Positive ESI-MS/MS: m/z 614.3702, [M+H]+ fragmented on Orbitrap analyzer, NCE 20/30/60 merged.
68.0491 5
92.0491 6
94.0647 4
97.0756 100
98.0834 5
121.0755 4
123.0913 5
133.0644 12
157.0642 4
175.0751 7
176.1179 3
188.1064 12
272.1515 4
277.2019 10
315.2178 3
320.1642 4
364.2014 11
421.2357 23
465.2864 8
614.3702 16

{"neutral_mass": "613.3628", "candidate_formulas": "C36H47N5O4 (+0.2 ppm), C28H52ClN9O2S (-3.9 ppm), C22H51ClF3N9O5 (-4.0 ppm), C30H60ClNO5S2 (+4.5 ppm), C34H54F3NOS2 (+4.9 ppm); 123 CHNOPSFCl formulas within 5 ppm", "formula": "C36H47N5O4", "fragments": "465.2864 C27H37N4O3+, 364.2014 C22H26N3O2+, 277.2019 C15H25N4O+, 188.1064 C12H14NO+, 175.0751 C11H11O2+, 133.0644 C9H9O+, 97.0756 C5H9N2+, 92.0491 C6H6N+", "class": "Organic acids and derivatives > Carboxylic acids and derivatives > Amino acids, peptides, and analogues", "groups": "amide, alcohol, tertiary amine, benzene ring, pyridine, piperazine", "smiles": "C1(C(=O)NC(C)(C)C)CN(Cc2cccnc2)CCN1CC(O)CC(Cc1ccccc1)C(=O)NC1c2ccccc2CC1O", "name": "indinavir"}
